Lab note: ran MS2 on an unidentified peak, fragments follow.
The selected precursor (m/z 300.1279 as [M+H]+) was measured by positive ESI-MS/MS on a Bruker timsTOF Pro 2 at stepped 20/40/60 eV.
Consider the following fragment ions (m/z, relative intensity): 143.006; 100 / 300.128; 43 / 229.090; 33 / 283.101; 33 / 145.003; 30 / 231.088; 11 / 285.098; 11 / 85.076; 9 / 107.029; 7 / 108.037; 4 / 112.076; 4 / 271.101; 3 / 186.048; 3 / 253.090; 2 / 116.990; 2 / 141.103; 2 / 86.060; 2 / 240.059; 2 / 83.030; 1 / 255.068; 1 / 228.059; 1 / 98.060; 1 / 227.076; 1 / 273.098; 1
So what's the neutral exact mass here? 299.1201. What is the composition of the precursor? C14H20ClFN3O+. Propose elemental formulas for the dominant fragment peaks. 283.101 C14H17ClFN2O+; 229.090 C11H15ClFN2+; 143.006 C7H5ClF+; 107.029 C7H4F+; 85.076 C4H9N2+. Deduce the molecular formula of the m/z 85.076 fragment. C4H9N2+. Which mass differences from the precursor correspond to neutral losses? H3N (ammonia) to 283.101. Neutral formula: C14H19ClFN3O. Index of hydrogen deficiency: 6. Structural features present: amide; primary amine; tertiary amine; benzene ring; piperazine; aryl fluoride; aryl chloride. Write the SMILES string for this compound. NCCC(=O)N1CCN(Cc2c(F)cccc2Cl)CC1.
